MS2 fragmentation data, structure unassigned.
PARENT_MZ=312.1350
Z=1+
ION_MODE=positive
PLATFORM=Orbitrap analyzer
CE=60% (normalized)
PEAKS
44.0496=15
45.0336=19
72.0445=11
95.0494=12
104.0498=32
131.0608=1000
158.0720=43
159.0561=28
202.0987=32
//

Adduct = [M+H]+
Formula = C17H17N3O3
Smiles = O=C(Cc1[nH]nc2ccccc12)N1CCOCC1c1ccco1
